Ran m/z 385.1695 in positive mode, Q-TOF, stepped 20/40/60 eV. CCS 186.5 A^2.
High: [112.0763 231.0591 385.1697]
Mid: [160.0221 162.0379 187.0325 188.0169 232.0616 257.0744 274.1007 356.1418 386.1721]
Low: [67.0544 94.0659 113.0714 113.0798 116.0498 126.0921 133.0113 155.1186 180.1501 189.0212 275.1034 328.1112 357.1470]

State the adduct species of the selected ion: [M+H]+
What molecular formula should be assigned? C20H24N4O2S
Which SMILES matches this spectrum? C(=O)(c1nc(-c2ccccc2)cs1)N1CCN(C2CCNC(=O)CC2)CC1
